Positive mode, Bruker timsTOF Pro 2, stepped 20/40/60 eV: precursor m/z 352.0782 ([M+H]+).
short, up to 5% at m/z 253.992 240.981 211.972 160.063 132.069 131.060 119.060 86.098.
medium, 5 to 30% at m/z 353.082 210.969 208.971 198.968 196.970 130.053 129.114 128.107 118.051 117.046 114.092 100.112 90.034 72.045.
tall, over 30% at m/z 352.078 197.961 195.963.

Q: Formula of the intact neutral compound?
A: C14H18BrN5O
Q: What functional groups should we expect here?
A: amide, pyridine, aryl bromide
Q: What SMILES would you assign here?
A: O=C(Cn1cc(-c2cncc(Br)c2)nn1)NCC(C)(C)C
